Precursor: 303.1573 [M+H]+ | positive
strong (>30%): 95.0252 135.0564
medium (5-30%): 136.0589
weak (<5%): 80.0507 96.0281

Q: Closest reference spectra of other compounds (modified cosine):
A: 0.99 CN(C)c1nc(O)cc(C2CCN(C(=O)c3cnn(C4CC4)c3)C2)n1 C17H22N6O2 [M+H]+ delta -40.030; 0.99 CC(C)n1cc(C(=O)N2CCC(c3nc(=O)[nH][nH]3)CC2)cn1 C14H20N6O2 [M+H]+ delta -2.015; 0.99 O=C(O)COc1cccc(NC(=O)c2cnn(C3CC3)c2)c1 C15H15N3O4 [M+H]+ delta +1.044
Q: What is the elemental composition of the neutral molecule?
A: C14H18N6O2
Q: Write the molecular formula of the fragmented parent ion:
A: C14H19N6O2+
Q: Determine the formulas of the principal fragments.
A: 135.0564 C7H7N2O+; 95.0252 C4H3N2O+
Q: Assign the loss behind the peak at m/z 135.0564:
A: C7H12N4O
Q: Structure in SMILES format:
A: O=C(c1cnn(C2CC2)c1)N1CCC(c2nc(=O)[nH][nH]2)CC1
Q: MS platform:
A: Bruker timsTOF Pro 2
Q: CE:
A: 60 eV
Q: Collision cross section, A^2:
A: 177.7
